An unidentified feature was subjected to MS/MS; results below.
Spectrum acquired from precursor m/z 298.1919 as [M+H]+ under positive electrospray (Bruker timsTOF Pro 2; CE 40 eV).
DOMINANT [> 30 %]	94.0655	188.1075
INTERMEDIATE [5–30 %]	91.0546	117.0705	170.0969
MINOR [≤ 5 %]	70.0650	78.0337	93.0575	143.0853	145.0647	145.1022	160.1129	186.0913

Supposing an [M+H]+ ion, M works out to 298.1919 - 1.0073 = 297.1846 Da.
Mass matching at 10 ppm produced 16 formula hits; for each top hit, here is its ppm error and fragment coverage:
C18H23N3O +1.7 ppm, 100%
C8H21F2N9O +3.1 ppm, 63%
C11H20FN9 +6.9 ppm, 100%
Although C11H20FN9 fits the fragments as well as C18H23N3O does, the formula is C18H23N3O (+1.7 ppm, RDBE 9).
Assigned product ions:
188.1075 C12H14NO+, loss of C6H10N2
170.0969 C12H12N+, loss of C6H12N2O
160.1129 C11H14N+, loss of C7H10N2O
145.1022 C11H13+, loss of C7H11N3O
143.0853 C11H11+, loss of C7H13N3O
117.0705 C9H9+, loss of C9H15N3O
94.0655 C6H8N+, loss of C12H16N2O
91.0546 C7H7+, loss of C11H17N3O; benzyl/tropylium
70.0650 C4H8N+, loss of C14H16N2O; pyrrolinium (proline/pyrrolidine immonium)
Fragment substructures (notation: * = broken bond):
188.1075 *C(=O)N1CCCC1Cc1ccccc1
160.1129 *N1CCCC1Cc1ccccc1
145.1022 *CCCC(*)Cc1ccccc1
143.0853 *CCCC(*)Cc1ccccc1
We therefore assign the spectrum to Cn1ccc(CNC(=O)N2CCCC2Cc2ccccc2)c1, a compound of formula C18H23N3O.
